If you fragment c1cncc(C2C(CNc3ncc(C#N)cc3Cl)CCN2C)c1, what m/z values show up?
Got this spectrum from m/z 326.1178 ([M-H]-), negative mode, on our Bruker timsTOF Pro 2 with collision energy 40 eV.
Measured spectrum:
   ProductMz norm. int. %
=========================
      91.030            3
      92.051            3
     116.025           57
     117.018            4
     118.041            9
     152.002          100
     159.092            3
     326.119           46
CCS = 178.4
